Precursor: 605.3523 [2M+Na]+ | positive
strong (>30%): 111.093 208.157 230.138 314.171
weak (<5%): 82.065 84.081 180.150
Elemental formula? C13H21N7O. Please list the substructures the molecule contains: tertiary amine; pyrrolidine. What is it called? 1-butyl-5-{[2-(5-methyl-1,2,4-oxadiazol-3-yl)pyrrolidin-1-yl]methyl}-1H-1,2,3,4-tetrazole. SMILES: CCCCn1nnnc1CN1CCCC1c1noc(C)n1. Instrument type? Bruker timsTOF Pro 2. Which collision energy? 40 eV. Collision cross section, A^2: 238.8.
